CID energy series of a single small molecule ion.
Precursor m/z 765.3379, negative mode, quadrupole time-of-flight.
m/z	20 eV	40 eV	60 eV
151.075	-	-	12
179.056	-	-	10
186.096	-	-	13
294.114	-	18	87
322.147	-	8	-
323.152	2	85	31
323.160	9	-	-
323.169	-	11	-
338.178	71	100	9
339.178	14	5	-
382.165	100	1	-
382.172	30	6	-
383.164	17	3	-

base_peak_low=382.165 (C22H24NO5-); base_peak_high=294.114 (C18H16NO3-)
{"adduct": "[2M-H]-", "fragments": "382.165 C22H24NO5-, 338.178 C21H24NO3-, 294.114 C18H16NO3-, 151.075 C9H11O2-", "formula": "C22H25NO5", "smiles": "CCOc1ccc(C(=O)N2CCC(C(=O)O)(c3ccccc3)CC2)cc1OC"}
